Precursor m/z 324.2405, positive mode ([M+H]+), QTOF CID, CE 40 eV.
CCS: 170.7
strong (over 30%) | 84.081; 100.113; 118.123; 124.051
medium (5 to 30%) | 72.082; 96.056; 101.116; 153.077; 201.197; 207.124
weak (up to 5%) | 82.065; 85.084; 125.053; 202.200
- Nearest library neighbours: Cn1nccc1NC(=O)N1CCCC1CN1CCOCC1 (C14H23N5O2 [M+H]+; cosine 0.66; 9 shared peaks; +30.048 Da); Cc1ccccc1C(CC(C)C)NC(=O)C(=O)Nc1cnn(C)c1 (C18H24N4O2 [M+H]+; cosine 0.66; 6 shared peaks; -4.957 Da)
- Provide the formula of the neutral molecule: C16H29N5O2
- Candidate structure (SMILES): CCN(CC)CCOC1CCN(C(=O)Cc2nc(C)n[nH]2)CC1
